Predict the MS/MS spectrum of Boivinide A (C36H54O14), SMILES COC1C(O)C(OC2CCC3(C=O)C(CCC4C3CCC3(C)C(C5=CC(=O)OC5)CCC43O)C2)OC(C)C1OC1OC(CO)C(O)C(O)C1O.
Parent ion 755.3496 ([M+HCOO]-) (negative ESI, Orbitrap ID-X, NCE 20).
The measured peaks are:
STRONG, above 30% of base peak: 71.0135 89.0241 101.0241 161.0451 179.0556
MEDIUM, 5-30%: 59.0135 73.0290 113.0242 119.0347 127.0394 143.0346 145.0502 159.0294 547.2889 709.3401 755.3480
